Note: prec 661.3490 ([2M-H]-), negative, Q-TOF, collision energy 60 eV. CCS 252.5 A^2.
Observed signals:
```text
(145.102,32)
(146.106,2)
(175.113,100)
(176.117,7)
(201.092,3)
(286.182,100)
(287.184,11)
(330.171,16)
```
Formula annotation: C19H25NO4
Canonical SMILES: Cc1ccccc1C1(C(=O)N2CCCC2CC(=O)O)CCOCC1
Name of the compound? 2-{1-[4-(2-methylphenyl)oxane-4-carbonyl]pyrrolidin-2-yl}acetic acid
